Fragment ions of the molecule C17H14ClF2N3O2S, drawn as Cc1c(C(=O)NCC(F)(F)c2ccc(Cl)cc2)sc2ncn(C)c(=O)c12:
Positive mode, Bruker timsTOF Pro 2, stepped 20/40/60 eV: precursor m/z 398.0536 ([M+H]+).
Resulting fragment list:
strong (>30%): 398.055 [C17H15ClF2N3O2S+]
medium (5-30%): 111.014 138.002 139.002 165.997 180.036 317.016 337.021 357.027 358.040 [C17H13ClN3O2S+] 378.048 [C17H14ClFN3O2S+]
weak (<5%): 94.996 110.007 179.028 207.024
Collision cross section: 196.0
